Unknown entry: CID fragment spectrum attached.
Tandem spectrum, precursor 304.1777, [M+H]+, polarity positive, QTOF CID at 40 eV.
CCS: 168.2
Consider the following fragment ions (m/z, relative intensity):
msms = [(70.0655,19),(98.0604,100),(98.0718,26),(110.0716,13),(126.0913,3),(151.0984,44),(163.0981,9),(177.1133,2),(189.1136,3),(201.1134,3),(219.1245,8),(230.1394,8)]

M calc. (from [M+H]+): 304.1777 - 1.0073 = 303.1704 Da
15 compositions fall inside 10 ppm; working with C15H21N5O2 (+3.0 ppm; RDBE 8).
Annotated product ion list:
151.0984 C7H11N4+, loss of C8H11NO2
110.0716 C5H8N3+, loss of C10H14N2O2
98.0718 C4H8N3+, loss of C11H14N2O2
98.0604 C5H8NO+, loss of C10H14N4O
70.0655 C4H8N+, loss of C11H14N4O2; pyrrolinium (proline/pyrrolidine immonium)
Taken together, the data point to CCC(=O)N1CCC(C(=O)Nc2cc(C)n(CCC#N)n2)C1 (C15H21N5O2).
